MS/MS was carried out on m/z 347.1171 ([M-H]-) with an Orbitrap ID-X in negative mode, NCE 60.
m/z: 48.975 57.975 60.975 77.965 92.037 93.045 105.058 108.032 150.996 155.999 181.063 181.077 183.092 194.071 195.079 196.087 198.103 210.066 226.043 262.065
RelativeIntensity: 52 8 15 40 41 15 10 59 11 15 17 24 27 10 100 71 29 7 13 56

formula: C16H20N4O3S
fragments: 262.065 C12H12N3O2S-, 181.077 C12H9N2-, 92.037 C5H4N2-, 77.965 NO2S-, 48.975 HOS-
class: Pyridines and derivatives / Pyridinesulfonamides
groups: aniline nitrogen, sulfonamide, urea, benzene ring, pyridine
smiles: Cc1cccc(Nc2ccncc2S(=O)(=O)NC(=O)NC(C)C)c1
name: Torasemide
